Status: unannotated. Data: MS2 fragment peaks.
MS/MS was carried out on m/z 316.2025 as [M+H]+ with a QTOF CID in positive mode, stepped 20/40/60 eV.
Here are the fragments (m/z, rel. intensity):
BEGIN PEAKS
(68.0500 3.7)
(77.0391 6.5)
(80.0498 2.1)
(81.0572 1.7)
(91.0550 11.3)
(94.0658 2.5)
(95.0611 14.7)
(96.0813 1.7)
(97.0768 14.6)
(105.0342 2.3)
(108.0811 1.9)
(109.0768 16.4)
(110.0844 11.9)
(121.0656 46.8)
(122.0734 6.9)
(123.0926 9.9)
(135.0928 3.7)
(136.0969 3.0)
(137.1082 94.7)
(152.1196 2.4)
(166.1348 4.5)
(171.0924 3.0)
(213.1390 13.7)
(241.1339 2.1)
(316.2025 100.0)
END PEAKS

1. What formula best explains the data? C18H25N3O2
2. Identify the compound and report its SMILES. c1ccccc1C(OC)C(=O)N(C)Cc1cn(C)nc1C(C)C
